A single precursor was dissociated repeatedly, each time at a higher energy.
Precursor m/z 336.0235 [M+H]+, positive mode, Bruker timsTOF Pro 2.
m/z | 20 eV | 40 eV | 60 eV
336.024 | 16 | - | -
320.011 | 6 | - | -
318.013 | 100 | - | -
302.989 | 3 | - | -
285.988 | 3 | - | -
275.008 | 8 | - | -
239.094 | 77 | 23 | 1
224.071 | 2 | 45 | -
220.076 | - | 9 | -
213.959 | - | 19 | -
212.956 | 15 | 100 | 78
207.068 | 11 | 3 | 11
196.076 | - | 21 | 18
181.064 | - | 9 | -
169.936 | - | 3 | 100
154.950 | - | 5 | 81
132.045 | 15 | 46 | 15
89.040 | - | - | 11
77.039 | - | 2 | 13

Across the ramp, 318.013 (C15H13BrNO2+) is the base peak at the low end and 169.936 (C6H3BrO+) at the high end.
Top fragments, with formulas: 318.013 C15H13BrNO2+; 239.094 C15H13NO2+; 224.071 C14H10NO2+; 212.956 C8H6BrO2+; 207.068 C14H9NO+; 196.076 C13H10NO+; 169.936 C6H3BrO+; 154.950 C6H4Br+. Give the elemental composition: C15H14BrNO3. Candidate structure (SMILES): COc1cc(Br)ccc1C(=O)Nc1cccc(CO)c1.
